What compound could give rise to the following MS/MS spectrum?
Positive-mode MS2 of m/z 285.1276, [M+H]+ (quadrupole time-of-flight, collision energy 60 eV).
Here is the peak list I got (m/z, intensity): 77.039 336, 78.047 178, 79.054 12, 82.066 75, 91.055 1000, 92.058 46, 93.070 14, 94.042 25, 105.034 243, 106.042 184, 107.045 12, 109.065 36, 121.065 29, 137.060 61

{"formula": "C13H20N2O3S", "smiles": "C1C(CN)CCN1S(=O)(=O)c1ccc(OC)c(C)c1"}
